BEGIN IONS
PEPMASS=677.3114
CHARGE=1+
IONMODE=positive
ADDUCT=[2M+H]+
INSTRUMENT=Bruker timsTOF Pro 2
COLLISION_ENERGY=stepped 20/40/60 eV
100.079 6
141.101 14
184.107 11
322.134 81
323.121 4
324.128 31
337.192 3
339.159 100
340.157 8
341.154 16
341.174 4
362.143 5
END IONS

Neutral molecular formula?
C16H23ClN4O2
Which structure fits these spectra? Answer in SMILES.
CC(NC(=O)N1CCCC(CNC(N)=O)C1)c1cccc(Cl)c1
